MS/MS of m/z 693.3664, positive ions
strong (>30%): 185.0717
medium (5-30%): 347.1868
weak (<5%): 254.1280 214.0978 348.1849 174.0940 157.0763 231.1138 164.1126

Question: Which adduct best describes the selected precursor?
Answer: [2M+H]+
Question: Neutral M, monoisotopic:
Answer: 346.1794
Question: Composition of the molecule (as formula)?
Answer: C21H22N4O
Question: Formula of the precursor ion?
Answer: C42H45N8O2+
Question: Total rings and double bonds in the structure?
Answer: 13
Question: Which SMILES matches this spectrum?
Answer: Cc1nc2ccc(C(=O)N3CCC(Nc4ccccc4)C3)cc2nc1C
Question: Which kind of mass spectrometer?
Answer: Bruker timsTOF Pro 2
Question: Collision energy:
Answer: 60 eV
Question: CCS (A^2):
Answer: 254.7
